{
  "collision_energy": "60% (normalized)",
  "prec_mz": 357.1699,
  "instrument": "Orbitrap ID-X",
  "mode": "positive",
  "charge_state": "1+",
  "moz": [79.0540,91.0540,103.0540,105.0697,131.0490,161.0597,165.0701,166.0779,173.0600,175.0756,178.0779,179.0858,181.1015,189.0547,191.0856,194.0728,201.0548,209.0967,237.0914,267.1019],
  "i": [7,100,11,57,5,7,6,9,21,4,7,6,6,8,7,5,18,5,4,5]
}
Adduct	[M+H]+
Neutral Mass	356.1624
Candidate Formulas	C21H24O5 (+0.7 ppm), C16H27F3O3S (-1.9 ppm), C15H30Cl2N2O3 (-2.0 ppm), C14H27ClF2N4S (+3.7 ppm), C16H25ClF4N2 (-4.5 ppm); 30 CHNOPSFCl formulas within 5 ppm
Formula	C21H24O5
Precursor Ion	C21H25O5+
Fragments	201.0548 C12H9O3+, 173.0600 C11H9O2+, 105.0697 C8H9+, 103.0540 C8H7+, 91.0540 C7H7+
Diagnostic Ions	91.0540 = benzyl/tropylium
Smiles	C(C)(C)(O)C1Cc2c(OC)cc(CCc3ccccc3)c(C(=O)O)c2O1
